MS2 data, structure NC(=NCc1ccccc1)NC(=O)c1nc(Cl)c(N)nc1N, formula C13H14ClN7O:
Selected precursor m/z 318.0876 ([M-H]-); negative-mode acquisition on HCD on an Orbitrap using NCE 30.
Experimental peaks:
intense, 30-100%: [143.012,186.018]
moderate, 5-30%: [41.998,65.014,108.020,131.061,168.991]
faint, 0-5%: [66.009,107.036,150.041,211.013,318.087]
